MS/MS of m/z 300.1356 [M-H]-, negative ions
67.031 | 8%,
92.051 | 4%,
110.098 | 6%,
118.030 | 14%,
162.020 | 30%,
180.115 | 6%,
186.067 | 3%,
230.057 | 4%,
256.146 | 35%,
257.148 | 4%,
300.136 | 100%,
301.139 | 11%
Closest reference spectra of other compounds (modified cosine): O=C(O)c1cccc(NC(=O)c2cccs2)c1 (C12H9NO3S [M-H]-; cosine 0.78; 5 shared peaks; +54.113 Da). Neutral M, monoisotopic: 301.1426. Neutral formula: C16H19N3O3. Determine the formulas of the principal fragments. 256.146 C15H18N3O-, 230.057 C11H8N3O3-, 180.115 C9H14N3O-, 162.020 C8H4NO3-, 118.030 C7H4NO-, 92.051 C6H6N-, 67.031 C3H3N2-. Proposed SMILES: CCC(CC)n1nccc1C(=O)Nc1cccc(C(=O)O)c1. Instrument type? Bruker timsTOF Pro 2. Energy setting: 20/40/60 eV combined. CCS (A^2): 173.6.
